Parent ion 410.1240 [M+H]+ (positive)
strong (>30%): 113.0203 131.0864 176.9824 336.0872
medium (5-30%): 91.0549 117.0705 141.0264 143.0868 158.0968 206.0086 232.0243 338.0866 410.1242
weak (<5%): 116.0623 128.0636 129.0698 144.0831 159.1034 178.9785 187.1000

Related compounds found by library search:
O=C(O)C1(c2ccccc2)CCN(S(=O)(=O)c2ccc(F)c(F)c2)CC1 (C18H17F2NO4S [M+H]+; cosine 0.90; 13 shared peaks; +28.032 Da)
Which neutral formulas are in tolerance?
C20H21F2NO4S (+1.9 ppm), C17H28ClNO4S2 (+4.6 ppm), C20H22ClF2N3S (-5.8 ppm); 172 CHNOPSFCl formulas within 10 ppm
Molecular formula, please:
C20H21F2NO4S
rdbe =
10
Give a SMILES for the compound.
CCOC(=O)C1(c2ccccc2)CCN(S(=O)(=O)c2ccc(F)c(F)c2)CC1
Instrument:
Bruker timsTOF Pro 2
Collision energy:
20/40/60 eV combined
Collision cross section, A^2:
189.5
